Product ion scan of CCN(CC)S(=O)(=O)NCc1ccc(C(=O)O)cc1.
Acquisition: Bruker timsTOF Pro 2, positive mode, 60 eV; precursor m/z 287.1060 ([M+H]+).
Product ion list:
107.0498 100 C7H7O+
77.0395 34 C6H5+
135.0444 7 C8H7O2+
79.0550 5 C6H7+
89.0392 3 C7H5+
